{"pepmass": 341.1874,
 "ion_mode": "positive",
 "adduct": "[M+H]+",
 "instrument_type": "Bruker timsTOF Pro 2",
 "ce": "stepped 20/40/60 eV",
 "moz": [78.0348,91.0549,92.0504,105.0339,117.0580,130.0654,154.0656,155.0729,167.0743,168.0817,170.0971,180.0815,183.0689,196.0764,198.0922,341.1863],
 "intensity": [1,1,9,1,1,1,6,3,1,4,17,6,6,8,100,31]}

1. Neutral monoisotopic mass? 340.1787
2. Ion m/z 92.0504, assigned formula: C6H6N+
3. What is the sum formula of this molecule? C20H24N2O3
4. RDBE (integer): 10
5. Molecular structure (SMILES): c1ccc(COc2cccc(CN3CCOCC34CCOC4)c2)nc1
